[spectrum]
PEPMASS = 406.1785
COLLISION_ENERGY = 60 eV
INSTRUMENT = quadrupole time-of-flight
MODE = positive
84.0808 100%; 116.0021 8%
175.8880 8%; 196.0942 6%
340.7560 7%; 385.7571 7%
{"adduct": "[M+Na]+", "candidate_formulas": "C18H27ClFN5O (+1.2 ppm), C17H32Cl2FN3O (-3.6 ppm), C18H29N3O4S (+3.7 ppm), C15H31ClFN5OS (-7.6 ppm), C15H31Cl2N5O2 (+9.9 ppm); 63 CHNOPSFCl formulas within 10 ppm", "formula": "C18H29N3O4S", "fragments": "84.0808 C5H10N+", "rdbe": "6", "smiles": "CC(C)c1cc(CNS(=O)(=O)C2CCCN(C(=O)C3CCCC3)C2)on1"}
